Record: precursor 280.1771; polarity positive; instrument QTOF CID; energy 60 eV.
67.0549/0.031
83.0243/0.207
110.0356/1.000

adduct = [M+H]+
candidate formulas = C13H21N5O2 (+1.1 ppm), C13H29NOS2 (+2.7 ppm), C12H25NO6 (+5.9 ppm), C11H20F3N5 (+9.8 ppm); 8 CHNOPSFCl formulas within 10 ppm
formula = C13H21N5O2
smiles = Cn1ncc(C(=O)NC2CCCC2N2CCC(O)C2)n1
name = N-[(1R,2S)-2-(3-hydroxypyrrolidin-1-yl)cyclopentyl]-2-methyl-2H-1,2,3-triazole-4-carboxamide
